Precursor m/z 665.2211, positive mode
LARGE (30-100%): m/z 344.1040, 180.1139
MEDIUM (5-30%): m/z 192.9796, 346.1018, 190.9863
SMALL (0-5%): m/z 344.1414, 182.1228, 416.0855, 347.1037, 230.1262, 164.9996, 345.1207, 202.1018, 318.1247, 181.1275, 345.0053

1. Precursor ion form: [2M+Na]+
2. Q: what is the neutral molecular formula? C15H19N3O3S
3. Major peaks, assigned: 344.1040 C15H19N3NaO3S+, 180.1139 C9H14N3O+
4. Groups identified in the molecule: amide, sulfone, benzene ring, pyrazole
5. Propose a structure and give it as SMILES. Cc1nn(C)c(C)c1C(=O)NCCS(=O)(=O)c1ccccc1
6. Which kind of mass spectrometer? Bruker timsTOF Pro 2
7. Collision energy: 60 eV
8. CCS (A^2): 249.0
